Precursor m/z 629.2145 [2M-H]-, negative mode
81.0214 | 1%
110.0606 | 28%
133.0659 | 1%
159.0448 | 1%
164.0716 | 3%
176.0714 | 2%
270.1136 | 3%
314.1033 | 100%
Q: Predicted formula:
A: C17H17NO5
Q: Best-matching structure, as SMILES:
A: Cc1oc(CNC(=O)C2COc3ccccc3C2)cc1C(=O)O
Q: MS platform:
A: Bruker timsTOF Pro 2
Q: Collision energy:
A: 20/40/60 eV combined
Q: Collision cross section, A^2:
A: 252.0
